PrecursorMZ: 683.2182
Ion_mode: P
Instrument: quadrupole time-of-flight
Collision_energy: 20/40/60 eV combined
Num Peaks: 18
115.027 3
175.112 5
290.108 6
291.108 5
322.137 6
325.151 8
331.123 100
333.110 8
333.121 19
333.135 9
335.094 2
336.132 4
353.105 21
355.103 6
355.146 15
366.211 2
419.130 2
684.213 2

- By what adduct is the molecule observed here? [2M+Na]+
- MolecularFormula: C15H20ClFN2O3
- Compound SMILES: CC1CN(C(=O)NC(C)c2c(F)cccc2Cl)CC(CO)O1
- Name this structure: N-[1-(2-chloro-6-fluorophenyl)ethyl]-2-(hydroxymethyl)-6-methylmorpholine-4-carboxamide
